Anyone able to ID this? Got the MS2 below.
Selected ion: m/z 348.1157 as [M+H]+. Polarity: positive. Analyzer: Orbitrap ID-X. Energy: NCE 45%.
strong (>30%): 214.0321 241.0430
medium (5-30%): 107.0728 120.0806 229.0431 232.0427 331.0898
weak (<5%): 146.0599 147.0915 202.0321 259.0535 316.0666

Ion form [M+H]+; neutral M computed as 348.1157 - 1.0073 = 347.1084.
Of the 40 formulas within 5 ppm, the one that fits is C20H17N3OS (-2.3 ppm, RDBE 14).
Fragment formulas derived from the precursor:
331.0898 C20H15N2OS+, loss of ammonia (H3N)
241.0430 C13H9N2OS+, loss of C7H9N
229.0431 C12H9N2OS+, loss of C8H9N
120.0806 C8H10N+, loss of C12H8N2OS
107.0728 C7H9N+, loss of C13H9N2OS
Fragment-to-structure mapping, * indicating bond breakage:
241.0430 *Cc1nc2scc(-c3ccccc3)c2c(=O)[nH]1
229.0431 *c1nc2scc(-c3ccccc3)c2c(=O)[nH]1
120.0806 *CNc1cccc(C)c1
107.0728 *Nc1cccc(C)c1
Conclusion: 5-phenyl-2-(3-toluidinomethyl)thieno[2,3-d]pyrimidin-4(3H)-one, C20H17N3OS, c1(CNc2cccc(C)c2)nc2scc(-c3ccccc3)c2c(=O)[nH]1.
